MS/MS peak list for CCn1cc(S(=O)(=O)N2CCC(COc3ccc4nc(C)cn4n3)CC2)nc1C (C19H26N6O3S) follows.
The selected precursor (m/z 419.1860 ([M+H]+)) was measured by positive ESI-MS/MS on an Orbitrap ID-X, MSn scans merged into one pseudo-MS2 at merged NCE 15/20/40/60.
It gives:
56.0494 40 C3H6N+
68.0493 4 C4H6N+
109.0759 9 C6H9N2+
150.0662 2 C7H8N3O+
173.0381 2 C6H9N2O2S+
191.0484 52
270.1271 100 C12H20N3O2S+
322.0969 6
419.1861 10 C19H27N6O3S+
